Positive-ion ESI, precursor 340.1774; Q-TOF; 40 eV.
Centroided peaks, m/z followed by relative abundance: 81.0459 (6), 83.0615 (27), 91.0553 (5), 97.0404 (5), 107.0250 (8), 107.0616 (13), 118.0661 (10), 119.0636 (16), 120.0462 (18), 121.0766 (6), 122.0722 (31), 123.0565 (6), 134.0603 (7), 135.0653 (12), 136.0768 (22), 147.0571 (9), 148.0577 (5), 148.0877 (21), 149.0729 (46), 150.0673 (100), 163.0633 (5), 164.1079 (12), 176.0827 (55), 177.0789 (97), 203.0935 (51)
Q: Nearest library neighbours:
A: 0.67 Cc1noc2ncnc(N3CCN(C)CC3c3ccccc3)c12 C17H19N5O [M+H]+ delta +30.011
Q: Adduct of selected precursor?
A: [M+H]+
Q: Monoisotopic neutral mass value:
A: 339.1695
Q: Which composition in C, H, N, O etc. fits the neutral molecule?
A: C18H21N5O2
Q: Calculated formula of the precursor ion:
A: C18H22N5O2+
Q: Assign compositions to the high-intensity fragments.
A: 203.0935 C10H11N4O+, 177.0789 C8H9N4O+, 176.0827 C9H10N3O+, 136.0768 C8H10NO+, 83.0615 C4H7N2+
Q: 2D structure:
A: c1(N2CCN(c3ccccc3OCC)CC2)ncnc2onc(C)c12
Q: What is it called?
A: 1-(2-ethoxyphenyl)-4-{3-methyl-[1,2]oxazolo[5,4-d]pyrimidin-4-yl}piperazine
